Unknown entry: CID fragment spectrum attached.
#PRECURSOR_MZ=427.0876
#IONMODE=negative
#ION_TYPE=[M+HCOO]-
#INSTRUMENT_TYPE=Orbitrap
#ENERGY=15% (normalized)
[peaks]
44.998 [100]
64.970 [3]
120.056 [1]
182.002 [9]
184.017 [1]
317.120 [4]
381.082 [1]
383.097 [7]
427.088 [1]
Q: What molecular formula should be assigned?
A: C19H15FN4O2S
Q: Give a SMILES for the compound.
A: O=S(=O)(c1ccc2nncn2c1)N(Cc1ccccc1)c1cccc(F)c1
Q: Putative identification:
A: N-BENZYL-N-(3-FLUOROPHENYL)-[1,2,4]TRIAZOLO[4,3-A]PYRIDINE-6-SULFONAMIDE
